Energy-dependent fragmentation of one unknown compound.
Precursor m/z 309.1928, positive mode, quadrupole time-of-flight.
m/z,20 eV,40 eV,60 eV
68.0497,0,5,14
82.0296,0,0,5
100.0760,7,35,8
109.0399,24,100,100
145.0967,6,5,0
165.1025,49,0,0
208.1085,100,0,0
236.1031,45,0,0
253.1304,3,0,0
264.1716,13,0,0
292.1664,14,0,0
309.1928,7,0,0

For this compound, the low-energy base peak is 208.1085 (C10H14N3O2+) and the high-energy base peak is 109.0399 (C5H5N2O+).
Adduct: [M+H]+. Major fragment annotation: 292.1664 C15H22N3O3+, 264.1716 C14H22N3O2+, 236.1031 C11H14N3O3+, 208.1085 C10H14N3O2+, 165.1025 C9H13N2O+, 109.0399 C5H5N2O+, 100.0760 C5H10NO+, 68.0497 C4H6N+. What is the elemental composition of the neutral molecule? C15H24N4O3. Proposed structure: COC1CC(C(N)=O)N(C(=O)c2cn(C(C)(C)C)nc2C)C1. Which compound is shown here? (2S,4S)-1-(1-tert-butyl-3-methyl-1H-pyrazole-4-carbonyl)-4-methoxypyrrolidine-2-carboxamide.
